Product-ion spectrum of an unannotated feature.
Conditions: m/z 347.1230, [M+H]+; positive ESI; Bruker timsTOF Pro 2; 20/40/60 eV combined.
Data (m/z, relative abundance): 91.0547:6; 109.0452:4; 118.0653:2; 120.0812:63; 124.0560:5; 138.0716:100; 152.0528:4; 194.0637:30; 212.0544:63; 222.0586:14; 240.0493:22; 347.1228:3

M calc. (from [M+H]+): 347.1230 - 1.0073 = 346.1157 Da
Entry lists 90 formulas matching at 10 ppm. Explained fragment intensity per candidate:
C11H19FN8S2 -0.3 ppm, 100%
C18H19FN2O2S +1.7 ppm, 100%
C10H15FN8O5 +2.3 ppm, 100%
Although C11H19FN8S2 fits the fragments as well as C18H19FN2O2S does, the formula is C18H19FN2O2S (+1.7 ppm, RDBE 10).
Sub-formulas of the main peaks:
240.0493 C11H11FNO2S+, loss of C7H9N
212.0544 C10H11FNOS+, loss of C8H9NO
194.0637 C10H12NOS+, loss of C8H8FNO
138.0716 C8H9FN+, loss of C10H11NO2S
120.0812 C8H10N+, loss of C10H10FNO2S
Each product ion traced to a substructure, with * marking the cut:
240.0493 *C(=O)CSCC(=O)N(C)c1ccccc1F
212.0544 *CSCC(=O)N(C)c1ccccc1F
194.0637 *CSCC(=O)Nc1ccc(C)cc1
Correct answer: c1(N(C)C(=O)CSCC(=O)Nc2ccc(C)cc2)ccccc1F with formula C18H19FN2O2S
